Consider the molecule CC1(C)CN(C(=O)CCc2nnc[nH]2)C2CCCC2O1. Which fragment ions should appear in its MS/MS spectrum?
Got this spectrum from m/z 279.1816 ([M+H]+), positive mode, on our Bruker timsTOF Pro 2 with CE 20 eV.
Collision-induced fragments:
(156.139,100%) (279.182,94%) (124.051,54%) (138.128,6%) (96.055,6%) (261.171,3%)
CCS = 167.1
